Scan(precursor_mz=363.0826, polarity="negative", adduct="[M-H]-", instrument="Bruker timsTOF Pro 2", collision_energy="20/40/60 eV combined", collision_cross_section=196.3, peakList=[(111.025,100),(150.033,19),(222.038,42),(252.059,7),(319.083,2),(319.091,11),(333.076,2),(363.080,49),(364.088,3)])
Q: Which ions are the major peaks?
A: 111.025 C6H4FO-
Q: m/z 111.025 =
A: C6H4FO-
Q: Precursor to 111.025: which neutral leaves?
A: C11H12N2O3S
Q: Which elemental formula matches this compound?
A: C17H17FN2O4S
Q: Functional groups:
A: carboxylic acid, amide, benzene ring, pyrrolidine, thiazole, aryl fluoride
Q: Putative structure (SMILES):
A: Cc1nc(COc2ccc(F)cc2)sc1C(=O)N1CCC(C(=O)O)C1
Q: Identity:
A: 1-{2-[(4-fluorophenoxy)methyl]-4-methyl-1,3-thiazole-5-carbonyl}pyrrolidine-3-carboxylic acid
